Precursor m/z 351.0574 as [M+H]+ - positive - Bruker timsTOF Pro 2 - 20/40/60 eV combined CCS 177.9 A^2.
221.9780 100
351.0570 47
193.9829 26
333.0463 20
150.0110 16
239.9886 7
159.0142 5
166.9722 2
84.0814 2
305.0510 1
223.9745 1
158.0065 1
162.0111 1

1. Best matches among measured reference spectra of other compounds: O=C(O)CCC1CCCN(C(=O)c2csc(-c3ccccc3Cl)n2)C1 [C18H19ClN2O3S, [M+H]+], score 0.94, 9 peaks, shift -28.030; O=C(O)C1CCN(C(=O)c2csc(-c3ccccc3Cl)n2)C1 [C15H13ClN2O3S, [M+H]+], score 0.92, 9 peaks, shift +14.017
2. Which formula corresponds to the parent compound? C16H15ClN2O3S
3. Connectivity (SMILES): C1CCN(C(=O)c2csc(-c3ccc(Cl)cc3)n2)CC1C(=O)O
